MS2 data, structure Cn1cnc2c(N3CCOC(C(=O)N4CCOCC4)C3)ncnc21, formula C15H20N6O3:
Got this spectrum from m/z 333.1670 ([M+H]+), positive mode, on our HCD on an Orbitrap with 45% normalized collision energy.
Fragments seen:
mass = np.array([218.1036, 176.0930, 190.1086, 333.1666, 162.0773, 200.0930, 246.0988])
intensity = np.array([100, 13, 11, 10, 4, 4, 2])
ann = ["C10H12N5O+", "C8H10N5+", "C9H12N5+", "C15H21N6O3+", "C7H8N5+", "C10H10N5+", "C11H12N5O2+"]
